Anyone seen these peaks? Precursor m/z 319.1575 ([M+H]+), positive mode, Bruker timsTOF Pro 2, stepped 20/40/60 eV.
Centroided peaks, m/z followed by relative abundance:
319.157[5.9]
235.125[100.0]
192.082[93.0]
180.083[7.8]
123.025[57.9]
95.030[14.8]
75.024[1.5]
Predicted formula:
C16H19FN4O2
Key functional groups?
amide; tertiary amine; benzene ring; aryl fluoride
SMILES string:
Cc1nnc(CN2CCCN(C(=O)c3ccc(F)cc3)CC2)o1
